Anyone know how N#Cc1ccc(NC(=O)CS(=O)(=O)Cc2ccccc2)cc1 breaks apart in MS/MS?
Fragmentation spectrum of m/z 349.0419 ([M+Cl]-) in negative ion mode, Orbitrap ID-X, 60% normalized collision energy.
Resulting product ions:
63.9618 (100%) / 77.9775 (7%) / 79.9567 (12%) / 103.9566 (6%) / 105.0702 (5%) / 117.0451 (3%) / 169.0320 (3%) / 195.0110 (3%) / 213.0581 (8%)
